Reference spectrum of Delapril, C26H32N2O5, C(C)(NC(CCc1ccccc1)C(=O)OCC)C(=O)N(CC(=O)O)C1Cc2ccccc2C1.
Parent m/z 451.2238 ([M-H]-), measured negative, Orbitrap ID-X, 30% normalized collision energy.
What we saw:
74.0245: 0.07 C2H4NO2-; 86.0609: 1.00 C4H8NO-; 91.0551: 0.23 C7H7-; 109.0406: 0.07 C5H5N2O-; 113.0719: 0.06 C5H9N2O-; 115.0552: 0.10 C9H7-; 139.0512: 0.22 C6H7N2O2-; 141.0668: 0.84 C6H9N2O2-; 146.0974: 0.10 C10H12N-; 153.0667: 0.25 C7H9N2O2-; 186.0921: 0.04 C12H12NO-; 188.1076: 0.03 C12H14NO-; 190.0870: 0.27 C11H12NO2-; 217.1341: 0.65 C13H17N2O-; 227.1184: 0.14 C14H15N2O-; 243.1134: 0.06 C14H15N2O2-; 245.1288: 0.20 C14H17N2O2-; 289.1184: 0.39 C15H17N2O4-; 361.1895: 0.04 C20H27NO5-; 451.2226: 0.09 C26H31N2O5-
